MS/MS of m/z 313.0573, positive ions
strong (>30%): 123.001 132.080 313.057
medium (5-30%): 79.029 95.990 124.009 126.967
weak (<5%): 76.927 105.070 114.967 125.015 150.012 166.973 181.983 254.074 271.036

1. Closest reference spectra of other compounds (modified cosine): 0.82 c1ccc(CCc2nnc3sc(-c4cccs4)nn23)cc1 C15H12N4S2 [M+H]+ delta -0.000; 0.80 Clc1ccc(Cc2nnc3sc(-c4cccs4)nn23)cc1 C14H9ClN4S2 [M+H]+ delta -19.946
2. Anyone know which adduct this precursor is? [M+H]+
3. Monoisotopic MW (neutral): 312.0503
4. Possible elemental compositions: C15H12N4S2 (-1.0 ppm), C9H17ClF3O4P (-1.6 ppm), C10H13FO10 (+2.4 ppm), C10H15F2N2O3PS (-2.8 ppm), C13H13ClN2O5 (-4.1 ppm); 38 CHNOPSFCl formulas within 5 ppm
5. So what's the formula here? C15H12N4S2
6. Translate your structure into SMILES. Cc1cc(C)cc(-c2nnc3sc(-c4cccs4)nn23)c1
7. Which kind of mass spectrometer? Orbitrap ID-X
8. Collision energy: stepped or merged NCE 20/45/60
